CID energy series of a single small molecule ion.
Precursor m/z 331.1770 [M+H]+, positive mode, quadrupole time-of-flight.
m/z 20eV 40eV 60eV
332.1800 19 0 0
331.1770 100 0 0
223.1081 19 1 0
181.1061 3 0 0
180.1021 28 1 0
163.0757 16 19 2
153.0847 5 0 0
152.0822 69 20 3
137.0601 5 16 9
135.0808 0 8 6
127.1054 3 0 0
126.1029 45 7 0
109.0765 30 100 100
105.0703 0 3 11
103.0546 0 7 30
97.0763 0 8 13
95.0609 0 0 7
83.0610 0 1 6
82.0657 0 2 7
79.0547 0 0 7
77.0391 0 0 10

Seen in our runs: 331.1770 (C17H23N4O3+) tops the low-energy scan, 109.0765 (C6H9N2+) tops the high-energy scan.
Question: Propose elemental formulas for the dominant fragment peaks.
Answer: 223.1081 C11H15N2O3+, 180.1021 C10H14NO2+, 163.0757 C10H11O2+, 152.0822 C7H10N3O+, 137.0601 C8H9O2+, 126.1029 C6H12N3+, 109.0765 C6H9N2+, 105.0703 C8H9+
Question: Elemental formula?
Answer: C17H22N4O3
Question: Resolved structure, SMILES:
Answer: COc1cccc2c1OCC(NC(=O)NCCc1ccnn1C)C2
